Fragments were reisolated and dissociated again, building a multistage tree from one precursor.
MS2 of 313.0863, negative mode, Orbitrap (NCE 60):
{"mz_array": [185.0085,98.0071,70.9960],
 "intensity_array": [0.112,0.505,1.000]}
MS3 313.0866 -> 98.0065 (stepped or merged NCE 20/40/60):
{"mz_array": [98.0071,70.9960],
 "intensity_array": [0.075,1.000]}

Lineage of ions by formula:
C13H17N2O5S- -(C9H13NO5)-> C4H4NS-
PRECURSOR_TYPE: [M+HCOO]-. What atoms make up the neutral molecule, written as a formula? C12H16N2O3S. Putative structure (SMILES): Cc1ncsc1C(=O)N1CCC(CC(=O)O)CC1.
